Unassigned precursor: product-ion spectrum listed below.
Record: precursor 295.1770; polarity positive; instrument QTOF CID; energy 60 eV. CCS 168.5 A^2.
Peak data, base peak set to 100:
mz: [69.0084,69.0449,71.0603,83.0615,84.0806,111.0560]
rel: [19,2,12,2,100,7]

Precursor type [M+H]+; M(neutral) = 295.1770 - 1.0073 = 294.1697 Da.
We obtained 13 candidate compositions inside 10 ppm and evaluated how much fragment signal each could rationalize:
C14H22N4O3 +1.8 ppm, 100%
C11H23FN4O4 -2.1 ppm, 87%
C8H23N8O2P +5.3 ppm, 100%
C12H19FN8 -6.6 ppm, 82%
Tied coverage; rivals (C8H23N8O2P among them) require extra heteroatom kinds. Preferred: C14H22N4O3, +1.8 ppm, RDBE 6.
Here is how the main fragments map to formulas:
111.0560 C5H7N2O+, loss of C9H16N2O2
84.0806 C5H10N+, loss of C9H13N3O3
71.0603 C3H7N2+, loss of C11H16N2O3
69.0084 C2HN2O+, loss of C12H22N2O2
Correct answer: CCc1noc(CCCC(=O)NC2CCCCNC2=O)n1 with formula C14H22N4O3
